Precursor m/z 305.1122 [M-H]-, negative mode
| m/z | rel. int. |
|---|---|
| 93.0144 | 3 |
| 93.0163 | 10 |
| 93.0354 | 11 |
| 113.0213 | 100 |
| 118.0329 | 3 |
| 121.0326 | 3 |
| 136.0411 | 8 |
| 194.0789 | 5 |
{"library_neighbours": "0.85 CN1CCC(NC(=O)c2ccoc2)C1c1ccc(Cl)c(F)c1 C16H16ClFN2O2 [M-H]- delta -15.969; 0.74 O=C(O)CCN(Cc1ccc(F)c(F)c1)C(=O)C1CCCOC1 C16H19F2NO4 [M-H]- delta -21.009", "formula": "C16H16F2N2O2", "fragments": "194.0789 C11H10F2N-; 136.0411 C7H6NO2-; 113.0213 C6H3F2-", "smiles": "CN1CCC(NC(=O)c2ccoc2)C1c1ccc(F)c(F)c1", "name": "N-[2-(3,4-difluorophenyl)-1-methylpyrrolidin-3-yl]furan-3-carboxamide", "instrument": "Bruker timsTOF Pro 2", "collision_energy": "40 eV", "ccs": "169.3"}
